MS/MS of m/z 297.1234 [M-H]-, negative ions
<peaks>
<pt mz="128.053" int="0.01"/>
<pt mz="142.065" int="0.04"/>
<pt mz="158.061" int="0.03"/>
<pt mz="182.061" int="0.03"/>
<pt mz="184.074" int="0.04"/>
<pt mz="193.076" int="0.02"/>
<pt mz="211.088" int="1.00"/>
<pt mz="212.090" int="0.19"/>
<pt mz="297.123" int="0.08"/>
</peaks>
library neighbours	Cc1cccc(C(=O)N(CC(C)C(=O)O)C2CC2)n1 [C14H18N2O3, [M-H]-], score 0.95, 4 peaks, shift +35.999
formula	C17H18N2O3
fragments	211.088 C13H11N2O-
smiles	C(C(C)C(=O)O)N(C(=O)c1ccc2ncccc2c1)C1CC1
instrument	Bruker timsTOF Pro 2
collision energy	20 eV
ccs	179.9
